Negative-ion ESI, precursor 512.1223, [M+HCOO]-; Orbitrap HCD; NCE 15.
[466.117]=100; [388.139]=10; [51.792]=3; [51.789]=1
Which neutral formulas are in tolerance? C20H20F3N5O3S (+0.4 ppm), C10H24ClF5N7O4P (+1.0 ppm), C17H21F4N5O4S (-2.0 ppm), C19H19F2N5O7 (-2.5 ppm), C12H25ClF2N7O6P (-4.2 ppm); 154 CHNOPSFCl formulas within 5 ppm. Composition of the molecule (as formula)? C20H20F3N5O3S. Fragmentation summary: 466.117 C20H19F3N5O3S-; 388.139 C19H17F3N5O-. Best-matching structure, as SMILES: CN(c1cccc(CNc2nc(Nc3ccc(O)cc3)ncc2C(F)(F)F)c1)S(C)(=O)=O.
